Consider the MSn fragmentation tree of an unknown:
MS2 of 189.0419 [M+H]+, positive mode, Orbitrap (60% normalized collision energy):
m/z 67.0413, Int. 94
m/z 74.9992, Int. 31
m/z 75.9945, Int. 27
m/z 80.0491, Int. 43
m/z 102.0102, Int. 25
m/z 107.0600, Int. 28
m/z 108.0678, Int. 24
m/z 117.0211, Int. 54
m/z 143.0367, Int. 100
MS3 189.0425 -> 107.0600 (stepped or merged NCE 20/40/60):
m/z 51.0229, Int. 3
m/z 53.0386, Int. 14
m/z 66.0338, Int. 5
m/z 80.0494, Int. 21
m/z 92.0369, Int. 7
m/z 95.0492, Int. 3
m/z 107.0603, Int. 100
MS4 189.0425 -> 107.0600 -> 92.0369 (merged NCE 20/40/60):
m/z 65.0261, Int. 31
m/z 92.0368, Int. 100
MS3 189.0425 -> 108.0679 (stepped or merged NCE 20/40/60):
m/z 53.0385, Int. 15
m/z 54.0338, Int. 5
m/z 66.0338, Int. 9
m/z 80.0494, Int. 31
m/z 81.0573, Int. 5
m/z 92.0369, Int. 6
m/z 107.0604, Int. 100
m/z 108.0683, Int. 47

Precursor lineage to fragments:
C7H10ClN2O2+ -(CH3ClO2)-> C6H7N2+ -(CH3)-> C5H4N2+
C7H10ClN2O2+ -(CH2ClO2)-> C6H8N2+
Provide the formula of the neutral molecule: C7H9ClN2O2
Molecular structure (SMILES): Cc1nn(C(C)C(=O)O)cc1Cl
